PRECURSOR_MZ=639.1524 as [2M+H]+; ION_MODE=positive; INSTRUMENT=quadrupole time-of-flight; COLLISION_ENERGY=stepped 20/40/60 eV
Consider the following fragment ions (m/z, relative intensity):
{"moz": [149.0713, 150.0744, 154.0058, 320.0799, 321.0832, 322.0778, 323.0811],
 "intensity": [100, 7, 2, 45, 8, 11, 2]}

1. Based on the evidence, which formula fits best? C15H14ClN3O3
2. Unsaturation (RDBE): 10
3. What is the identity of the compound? 3-chloro-5-(4,5,6,7-tetrahydro-1H-indazole-3-amido)benzoic acid
4. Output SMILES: O=C(O)c1cc(Cl)cc(NC(=O)c2n[nH]c3c2CCCC3)c1
